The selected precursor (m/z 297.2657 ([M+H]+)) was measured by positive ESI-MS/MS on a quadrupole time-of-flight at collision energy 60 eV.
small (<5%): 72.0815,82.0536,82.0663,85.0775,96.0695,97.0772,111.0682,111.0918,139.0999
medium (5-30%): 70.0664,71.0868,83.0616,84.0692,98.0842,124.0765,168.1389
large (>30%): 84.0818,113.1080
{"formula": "C16H32N4O", "groups": "amide, secondary amine, tertiary amine, piperazine", "smiles": "O=C(C(CC)CC)N1CCN(CCN2CCNCC2)CC1", "name": "2-ethyl-1-{4-[2-(piperazin-1-yl)ethyl]piperazin-1-yl}butan-1-one"}
